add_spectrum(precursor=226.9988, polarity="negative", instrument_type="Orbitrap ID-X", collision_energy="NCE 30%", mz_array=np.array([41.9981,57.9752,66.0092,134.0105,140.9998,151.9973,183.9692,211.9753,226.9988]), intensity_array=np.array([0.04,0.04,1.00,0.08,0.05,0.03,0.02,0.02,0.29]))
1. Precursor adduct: [M-H]-
2. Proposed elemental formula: C5H4N6O3S
3. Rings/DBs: 7
4. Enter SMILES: CSc1nc2nnc([N+](=O)[O-])c(=O)n2[nH]1
5. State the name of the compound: Riamilovir
